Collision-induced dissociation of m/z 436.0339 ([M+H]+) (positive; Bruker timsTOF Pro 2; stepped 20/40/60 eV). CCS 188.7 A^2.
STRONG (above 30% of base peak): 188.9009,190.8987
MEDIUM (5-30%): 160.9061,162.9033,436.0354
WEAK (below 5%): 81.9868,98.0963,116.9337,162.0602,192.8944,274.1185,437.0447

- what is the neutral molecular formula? C15H22BrN3O3S2
- Major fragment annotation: 188.9009 C5H2BrOS+; 160.9061 C4H2BrS+; 81.9868 C4H2S+
- Which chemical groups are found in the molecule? amide; sulfonamide; piperazine; thiophene; aryl bromide
- Which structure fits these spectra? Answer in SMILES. O=C(c1ccc(Br)s1)N1CCN(S(=O)(=O)N2CCCCCC2)CC1
- Can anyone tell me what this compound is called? 1-{[4-(5-bromothiophene-2-carbonyl)piperazin-1-yl]sulfonyl}azepane
